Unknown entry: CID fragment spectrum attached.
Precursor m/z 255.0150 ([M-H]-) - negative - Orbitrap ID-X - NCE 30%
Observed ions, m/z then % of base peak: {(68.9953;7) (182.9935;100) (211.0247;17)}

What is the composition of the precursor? C8H7ClF3N2O2-
Parent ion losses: CO2 (carbon dioxide) to 211.0247
What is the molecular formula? C8H8ClF3N2O2
Connectivity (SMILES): Cc1c(Cl)c(C(F)(F)F)nn1C(C)C(=O)O
